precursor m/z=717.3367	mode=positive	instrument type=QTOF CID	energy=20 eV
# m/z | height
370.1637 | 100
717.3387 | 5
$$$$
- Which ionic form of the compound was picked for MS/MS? [2M+Na]+
- Which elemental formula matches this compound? C19H25NO5
- Composition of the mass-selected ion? C38H50N2NaO10+
- RDBE: 8
